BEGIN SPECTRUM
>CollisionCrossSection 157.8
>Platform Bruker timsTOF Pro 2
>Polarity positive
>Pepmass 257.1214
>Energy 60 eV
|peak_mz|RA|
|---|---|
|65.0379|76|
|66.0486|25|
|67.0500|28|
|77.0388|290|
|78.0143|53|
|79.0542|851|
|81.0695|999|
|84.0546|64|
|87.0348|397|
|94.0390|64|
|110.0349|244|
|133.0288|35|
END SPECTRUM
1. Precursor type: [M+H-H2O]+
2. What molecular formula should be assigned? C11H16F2N4O2
3. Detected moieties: alcohol, urea, pyrazole
4. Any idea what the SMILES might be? O=C(NCC1CCCC1O)Nc1cnn(C(F)F)c1
